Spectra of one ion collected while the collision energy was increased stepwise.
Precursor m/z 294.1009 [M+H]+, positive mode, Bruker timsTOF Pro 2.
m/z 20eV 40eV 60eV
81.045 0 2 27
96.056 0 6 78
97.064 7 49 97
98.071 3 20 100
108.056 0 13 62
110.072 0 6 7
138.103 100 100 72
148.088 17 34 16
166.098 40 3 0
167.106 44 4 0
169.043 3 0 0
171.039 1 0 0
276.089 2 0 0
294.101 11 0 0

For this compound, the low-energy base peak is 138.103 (C7H12N3+) and the high-energy base peak is 98.071 (C4H8N3+).
formula	C14H16ClN3O2
smiles	Cn1ccc(NC(=O)C(C)(C)Oc2ccc(Cl)cc2)n1
